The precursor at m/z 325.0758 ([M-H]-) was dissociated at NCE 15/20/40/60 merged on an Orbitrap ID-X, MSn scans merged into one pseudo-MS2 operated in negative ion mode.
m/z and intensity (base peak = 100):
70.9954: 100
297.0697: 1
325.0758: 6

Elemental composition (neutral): C16H14N4O2S
Canonical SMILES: c1ccc(CNC(=O)c2snnc2C)cc1Oc1ccccn1
